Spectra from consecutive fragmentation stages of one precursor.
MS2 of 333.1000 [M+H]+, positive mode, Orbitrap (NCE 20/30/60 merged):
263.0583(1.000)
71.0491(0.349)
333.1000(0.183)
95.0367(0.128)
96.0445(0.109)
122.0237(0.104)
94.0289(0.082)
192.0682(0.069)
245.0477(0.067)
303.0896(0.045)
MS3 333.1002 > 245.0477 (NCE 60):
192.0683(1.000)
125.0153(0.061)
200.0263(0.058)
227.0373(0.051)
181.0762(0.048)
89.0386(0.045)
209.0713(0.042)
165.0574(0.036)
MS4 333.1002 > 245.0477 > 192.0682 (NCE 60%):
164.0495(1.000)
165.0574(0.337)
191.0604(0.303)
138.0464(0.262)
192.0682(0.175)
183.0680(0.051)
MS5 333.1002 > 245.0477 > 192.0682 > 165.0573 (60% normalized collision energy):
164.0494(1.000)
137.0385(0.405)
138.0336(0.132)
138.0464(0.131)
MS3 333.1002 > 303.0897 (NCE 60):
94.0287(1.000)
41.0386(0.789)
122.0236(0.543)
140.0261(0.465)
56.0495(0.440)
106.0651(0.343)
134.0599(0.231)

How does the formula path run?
C17H18ClN2O3+ -(C4H8O2)-> C13H10ClN2O+ -(ClH2O)-> C13H8N2+ -(CHN)-> C12H7N+
C17H18ClN2O3+ -(CH2O)-> C16H16ClN2O2+
{"formula": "C17H17ClN2O3", "smiles": "Cc1ccc(Cl)cc1NC(=O)c1ccnc(OC2CCOC2)c1", "name": "N-(5-chloro-2-methylphenyl)-2-(oxolan-3-yloxy)pyridine-4-carboxamide"}
